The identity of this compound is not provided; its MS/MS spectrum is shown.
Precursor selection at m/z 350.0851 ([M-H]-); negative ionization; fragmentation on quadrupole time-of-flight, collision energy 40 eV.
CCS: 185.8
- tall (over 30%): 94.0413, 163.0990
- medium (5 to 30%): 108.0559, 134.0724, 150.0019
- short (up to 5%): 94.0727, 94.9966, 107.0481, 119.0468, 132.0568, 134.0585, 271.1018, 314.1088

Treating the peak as [M-H]- leaves a neutral of 350.0851 + 1.0073 = 351.0924 Da.
formula_candidates=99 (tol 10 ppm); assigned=C15H18ClN5OS; error=+0.9 ppm; rdbe=9
Consistent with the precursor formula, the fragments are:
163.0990 C8H11N4-, loss of C7H6ClNOS
150.0019 C7H4NOS-, loss of C8H13ClN4
134.0724 C7H8N3-, loss of C8H9ClN2OS
108.0559 C5H6N3-, loss of C10H11ClN2OS
94.0413 C4H4N3-, loss of C11H13ClN2OS
Candidate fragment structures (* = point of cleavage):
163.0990 *N1CCN(c2cnccn2)CC1
150.0019 *C(=O)NCCc1ccc(*)s1
94.0413 *N(*)c1cnccn1
Match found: C15H18ClN5OS / O=C(NCCc1ccc(Cl)s1)N1CCN(c2cnccn2)CC1
